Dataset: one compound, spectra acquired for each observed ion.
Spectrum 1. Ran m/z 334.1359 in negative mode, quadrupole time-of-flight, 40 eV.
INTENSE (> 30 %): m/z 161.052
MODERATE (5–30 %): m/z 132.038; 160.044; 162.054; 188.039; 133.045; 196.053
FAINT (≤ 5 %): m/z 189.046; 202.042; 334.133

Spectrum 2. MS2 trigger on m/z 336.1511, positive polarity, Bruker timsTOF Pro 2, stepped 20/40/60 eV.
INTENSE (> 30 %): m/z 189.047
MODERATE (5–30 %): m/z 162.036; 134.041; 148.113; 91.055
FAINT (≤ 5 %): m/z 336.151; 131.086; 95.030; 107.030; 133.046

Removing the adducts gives 335.1432 from 334.1359 as [M-H]-, 335.1438 from 336.1511 as [M+H]+.
Molecular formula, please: C20H18FN3O
Main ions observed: from the [M-H]- precursor, 196.053 C11H6N3O-, 188.039 C10H5FN2O-, 161.052 C9H6FN2-, 160.044 C9H5FN2-
Annotation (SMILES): C(=O)(NC1CC1Cc1ccccc1)c1c[nH]nc1-c1ccc(F)cc1
